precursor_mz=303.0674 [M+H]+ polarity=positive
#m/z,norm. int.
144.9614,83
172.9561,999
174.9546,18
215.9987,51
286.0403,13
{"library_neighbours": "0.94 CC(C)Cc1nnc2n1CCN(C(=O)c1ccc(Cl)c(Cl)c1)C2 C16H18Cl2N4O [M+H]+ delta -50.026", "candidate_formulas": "C16H14O4S (-3.8 ppm), C13H16Cl2N2O2 (+4.1 ppm), C7H16FN4O4PS (-4.2 ppm); 61 CHNOPSFCl formulas within 10 ppm", "formula": "C13H16Cl2N2O2", "smiles": "O=C(c1c(Cl)cccc1Cl)N1CCNC(CCO)C1", "instrument": "Bruker timsTOF Pro 2", "collision_energy": "40 eV"}
